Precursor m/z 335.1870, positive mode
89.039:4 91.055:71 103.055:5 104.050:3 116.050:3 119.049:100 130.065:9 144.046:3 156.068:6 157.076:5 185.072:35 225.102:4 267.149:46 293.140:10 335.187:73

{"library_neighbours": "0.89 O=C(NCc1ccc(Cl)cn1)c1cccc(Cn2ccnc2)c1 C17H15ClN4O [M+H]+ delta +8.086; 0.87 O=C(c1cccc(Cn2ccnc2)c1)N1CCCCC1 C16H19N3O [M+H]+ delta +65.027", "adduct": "[M+H]+", "formula": "C20H22N4O", "precursor_ion": "C20H23N4O+", "smiles": "CC(C)N(Cc1ccccn1)C(=O)c1cccc(Cn2ccnc2)c1", "instrument": "Bruker timsTOF Pro 2", "collision_energy": "20/40/60 eV combined", "ccs": "261.0"}
